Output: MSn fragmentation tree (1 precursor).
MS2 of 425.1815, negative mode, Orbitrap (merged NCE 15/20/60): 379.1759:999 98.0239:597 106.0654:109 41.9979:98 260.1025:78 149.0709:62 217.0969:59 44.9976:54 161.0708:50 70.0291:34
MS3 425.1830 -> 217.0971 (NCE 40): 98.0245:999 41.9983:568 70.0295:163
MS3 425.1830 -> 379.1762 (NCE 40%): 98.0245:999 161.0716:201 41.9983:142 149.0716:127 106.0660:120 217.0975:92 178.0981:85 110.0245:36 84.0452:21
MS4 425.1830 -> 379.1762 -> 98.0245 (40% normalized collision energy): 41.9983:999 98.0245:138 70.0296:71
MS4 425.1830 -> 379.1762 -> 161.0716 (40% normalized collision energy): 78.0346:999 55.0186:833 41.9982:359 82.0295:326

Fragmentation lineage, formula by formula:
C22H25N4O5- -(C10H12N2O3)-> C12H13N2O2-
C22H25N4O5- -(CH2O2)-> C21H23N4O3- -(C17H19N3O)-> C4H4NO2-
C22H25N4O5- -(CH2O2)-> C21H23N4O3- -(C12H14N2O2)-> C9H9N2O-
Q: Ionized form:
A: [M+HCOO]-
Q: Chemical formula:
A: C21H24N4O3
Q: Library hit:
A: 3-[(1-benzyl-5-oxopyrrolidin-3-yl)formamido]-N-[(pyridin-3-yl)methyl]propanamide
Q: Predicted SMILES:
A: O=C(CCNC(=O)C1CC(=O)N(Cc2ccccc2)C1)NCc1cccnc1
